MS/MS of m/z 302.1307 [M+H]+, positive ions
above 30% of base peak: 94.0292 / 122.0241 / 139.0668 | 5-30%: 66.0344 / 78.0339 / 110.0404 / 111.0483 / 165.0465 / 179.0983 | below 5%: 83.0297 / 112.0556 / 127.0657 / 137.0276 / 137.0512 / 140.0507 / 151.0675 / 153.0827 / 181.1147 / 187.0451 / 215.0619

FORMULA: C16H16FN3O2
GROUPS: amide; aniline nitrogen; benzene ring; pyridine; pyrrolidine; aryl fluoride
SMILES: O=C(Nc1cc(F)cc(N2CCCC2)c1)c1ccc(O)nc1
INSTRUMENT: Bruker timsTOF Pro 2
COLLISION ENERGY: 60 eV
CCS: 177.7
